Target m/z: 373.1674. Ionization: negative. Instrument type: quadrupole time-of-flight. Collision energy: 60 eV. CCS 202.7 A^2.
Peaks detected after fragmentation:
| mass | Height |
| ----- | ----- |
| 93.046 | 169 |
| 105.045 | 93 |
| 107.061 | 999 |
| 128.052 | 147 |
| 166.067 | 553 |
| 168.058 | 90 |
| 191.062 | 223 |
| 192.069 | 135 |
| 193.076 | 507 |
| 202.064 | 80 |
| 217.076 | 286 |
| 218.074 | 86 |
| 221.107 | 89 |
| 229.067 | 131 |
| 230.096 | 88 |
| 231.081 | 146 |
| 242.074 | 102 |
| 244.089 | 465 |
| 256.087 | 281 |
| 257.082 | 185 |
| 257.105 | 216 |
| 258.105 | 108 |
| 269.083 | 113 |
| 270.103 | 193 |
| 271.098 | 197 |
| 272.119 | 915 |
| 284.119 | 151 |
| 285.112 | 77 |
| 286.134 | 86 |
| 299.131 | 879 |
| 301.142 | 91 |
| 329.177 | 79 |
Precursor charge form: [M-H]-
Anyone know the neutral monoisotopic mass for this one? 374.1743
Precursor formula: C22H21N4O2-
Fragment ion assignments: 299.131 C19H15N4-; 272.119 C18H14N3-; 107.061 C6H7N2-
Deduce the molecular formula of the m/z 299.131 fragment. C19H15N4-
Neutral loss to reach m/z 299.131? C3H6O2
Suggest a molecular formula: C22H22N4O2
How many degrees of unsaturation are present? 14
Predicted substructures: carboxylic acid; tertiary amine; benzene ring; pyridine; pyrazole
What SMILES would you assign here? CCN1CC(=Cc2cnn3c2CCC3)c2nc3ccccc3c(C(=O)O)c2C1
